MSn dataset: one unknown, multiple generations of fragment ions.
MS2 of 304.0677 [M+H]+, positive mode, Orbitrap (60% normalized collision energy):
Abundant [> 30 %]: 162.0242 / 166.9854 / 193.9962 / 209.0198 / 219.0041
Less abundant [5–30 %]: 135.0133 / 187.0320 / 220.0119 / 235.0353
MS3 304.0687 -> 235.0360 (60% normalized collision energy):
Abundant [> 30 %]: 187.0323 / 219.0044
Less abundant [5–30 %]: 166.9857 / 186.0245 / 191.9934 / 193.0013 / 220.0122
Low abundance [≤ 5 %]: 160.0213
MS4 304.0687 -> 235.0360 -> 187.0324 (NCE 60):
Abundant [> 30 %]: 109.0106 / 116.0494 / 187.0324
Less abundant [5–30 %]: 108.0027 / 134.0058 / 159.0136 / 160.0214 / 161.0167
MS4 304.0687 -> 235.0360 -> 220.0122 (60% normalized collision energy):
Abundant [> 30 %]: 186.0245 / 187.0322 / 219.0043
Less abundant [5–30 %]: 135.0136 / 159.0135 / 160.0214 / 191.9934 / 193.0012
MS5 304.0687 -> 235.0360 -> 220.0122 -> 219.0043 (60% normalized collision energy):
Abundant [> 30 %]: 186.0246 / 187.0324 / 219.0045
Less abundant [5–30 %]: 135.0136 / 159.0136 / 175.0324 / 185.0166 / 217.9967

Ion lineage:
C13H14N5S2+ -(C2H3N3)-> C11H11N2S2+ -(CH4S)-> C10H7N2S+
C13H14N5S2+ -(C2H3N3)-> C11H11N2S2+ -(CH3)-> C10H8N2S2+ -(H)-> C10H7N2S2+
{"formula": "C13H13N5S2", "smiles": "CSc1cccc2sc(N3CC(n4nccn4)C3)nc12"}
